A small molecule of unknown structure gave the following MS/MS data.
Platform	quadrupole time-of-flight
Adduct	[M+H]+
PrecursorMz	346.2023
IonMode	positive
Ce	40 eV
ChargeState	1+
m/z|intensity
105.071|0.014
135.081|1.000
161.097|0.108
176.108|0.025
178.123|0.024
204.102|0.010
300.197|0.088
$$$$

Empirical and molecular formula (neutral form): C20H27NO4. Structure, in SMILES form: C1CCCc2ccc(OC)cc2N1C(=O)CC1(C(=O)O)CCCCC1.
